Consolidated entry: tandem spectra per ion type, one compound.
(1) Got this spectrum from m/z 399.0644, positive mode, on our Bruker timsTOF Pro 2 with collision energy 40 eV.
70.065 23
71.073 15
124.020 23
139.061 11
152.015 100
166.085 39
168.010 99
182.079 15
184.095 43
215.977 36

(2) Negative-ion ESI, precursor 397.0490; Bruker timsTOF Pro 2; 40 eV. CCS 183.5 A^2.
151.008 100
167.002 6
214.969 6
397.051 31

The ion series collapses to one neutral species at 398.0571 from 399.0644 as [M+H]+; 398.0563 from 397.0490 as [M-H]-.
- Chemical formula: C14H14F4N2O5S
- Which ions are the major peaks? from the [M+H]+ precursor, 184.095 C7H13F3NO+, 182.079 C7H11F3NO+, 166.085 C7H11F3N+, 71.073 C4H9N+, 70.065 C4H8N+
- Proposed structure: CC1CN(S(=O)(=O)c2cc3oc(=O)[nH]c3cc2F)CC(CC(F)(F)F)O1
